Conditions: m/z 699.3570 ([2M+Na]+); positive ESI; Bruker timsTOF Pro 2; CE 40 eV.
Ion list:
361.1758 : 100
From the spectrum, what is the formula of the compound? C18H22N6O. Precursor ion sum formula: C36H44N12NaO2+.
